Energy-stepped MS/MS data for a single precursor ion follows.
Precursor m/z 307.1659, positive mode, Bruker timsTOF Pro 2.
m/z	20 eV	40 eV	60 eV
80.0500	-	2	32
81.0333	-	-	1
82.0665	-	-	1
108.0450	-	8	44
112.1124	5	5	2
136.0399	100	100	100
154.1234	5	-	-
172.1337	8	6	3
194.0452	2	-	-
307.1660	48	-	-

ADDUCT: [M+H]+
FRAGMENTS: 136.0399 C7H6NO2+; 108.0450 C6H6NO+; 80.0500 C5H6N+
FORMULA: C16H22N2O4
SMILES: C1CCCCN(C(=O)COC(=O)c2ccc(C)[nH]c2=O)CC1
